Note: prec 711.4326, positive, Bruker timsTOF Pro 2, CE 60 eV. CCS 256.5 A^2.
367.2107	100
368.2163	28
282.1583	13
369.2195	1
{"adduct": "[2M+Na]+", "neutral_mass": "344.2212", "formula": "C19H28N4O2", "smiles": "CC(C)NC(=O)N1CCCC1C(=O)N1CCN(C)c2ccccc2C1", "name": "(2S)-2-(1-methyl-2,3,4,5-tetrahydro-1H-1,4-benzodiazepine-4-carbonyl)-N-(propan-2-yl)pyrrolidine-1-carboxamide"}
